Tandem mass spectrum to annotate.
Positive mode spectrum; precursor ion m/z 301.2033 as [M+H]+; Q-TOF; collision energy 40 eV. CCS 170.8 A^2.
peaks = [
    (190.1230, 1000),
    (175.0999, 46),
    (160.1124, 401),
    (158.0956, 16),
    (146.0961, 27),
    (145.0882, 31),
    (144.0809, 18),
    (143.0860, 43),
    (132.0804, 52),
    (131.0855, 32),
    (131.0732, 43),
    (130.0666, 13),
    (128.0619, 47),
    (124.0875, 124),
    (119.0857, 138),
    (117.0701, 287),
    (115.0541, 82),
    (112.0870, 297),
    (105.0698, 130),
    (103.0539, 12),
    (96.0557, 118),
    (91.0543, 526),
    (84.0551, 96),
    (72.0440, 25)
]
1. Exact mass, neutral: 300.1950
2. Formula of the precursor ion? C17H25N4O+
3. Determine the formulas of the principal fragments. 190.1230 C12H16NO+, 160.1124 C11H14N+, 117.0701 C9H9+, 112.0870 C5H10N3+, 91.0543 C7H7+
4. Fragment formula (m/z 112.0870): C5H10N3+
5. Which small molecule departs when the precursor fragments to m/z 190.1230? C5H9N3
6. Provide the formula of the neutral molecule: C17H24N4O
7. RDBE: 8
8. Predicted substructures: tertiary amine, benzene ring, morpholine
9. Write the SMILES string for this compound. CCn1nnc(C)c1CN1CCOC(C)(c2ccccc2)C1
